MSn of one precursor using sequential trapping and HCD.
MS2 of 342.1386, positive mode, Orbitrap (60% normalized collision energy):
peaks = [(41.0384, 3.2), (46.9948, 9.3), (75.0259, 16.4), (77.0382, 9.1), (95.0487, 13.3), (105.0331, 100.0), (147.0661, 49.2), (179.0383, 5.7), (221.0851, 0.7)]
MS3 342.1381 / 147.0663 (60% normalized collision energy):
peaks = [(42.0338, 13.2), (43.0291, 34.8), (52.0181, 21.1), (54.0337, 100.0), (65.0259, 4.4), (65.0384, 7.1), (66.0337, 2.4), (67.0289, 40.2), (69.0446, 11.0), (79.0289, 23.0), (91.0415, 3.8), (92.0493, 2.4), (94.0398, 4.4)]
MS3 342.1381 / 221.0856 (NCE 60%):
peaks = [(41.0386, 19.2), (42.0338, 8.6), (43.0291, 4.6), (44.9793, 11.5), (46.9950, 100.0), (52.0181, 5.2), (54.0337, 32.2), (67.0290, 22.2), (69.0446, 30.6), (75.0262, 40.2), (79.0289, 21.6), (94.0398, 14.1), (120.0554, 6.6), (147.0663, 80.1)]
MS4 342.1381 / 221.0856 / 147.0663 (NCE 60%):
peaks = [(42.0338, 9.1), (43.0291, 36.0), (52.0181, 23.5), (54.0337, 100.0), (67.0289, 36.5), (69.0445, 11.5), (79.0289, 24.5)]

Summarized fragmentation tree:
C17H20N5OS+, minus C10H13NOS gives C7H7N4+
C17H20N5OS+, minus C7H7NO gives C10H13N4S+, minus C3H6S gives C7H7N4+
Which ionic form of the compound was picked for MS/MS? [M+H]+. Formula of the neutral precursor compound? C17H19N5OS. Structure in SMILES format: S(c1ccc2nnc(CCNC(=O)c3ccccc3)n2n1)C(C)C.
